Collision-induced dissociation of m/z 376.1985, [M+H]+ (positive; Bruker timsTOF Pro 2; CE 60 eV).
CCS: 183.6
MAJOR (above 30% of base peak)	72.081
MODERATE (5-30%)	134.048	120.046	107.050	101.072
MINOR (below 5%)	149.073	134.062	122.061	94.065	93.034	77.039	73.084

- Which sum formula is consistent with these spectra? C18H25N5O4
- Which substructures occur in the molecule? amide, methoxy, primary amine, benzene ring
- Identity: (2S)-2-amino-N-[({1-[3-(2-methoxyphenyl)-1,2,4-oxadiazol-5-yl]ethyl}carbamoyl)methyl]-3-methylbutanamide
- In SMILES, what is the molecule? COc1ccccc1-c1noc(C(C)NC(=O)CNC(=O)C(N)C(C)C)n1
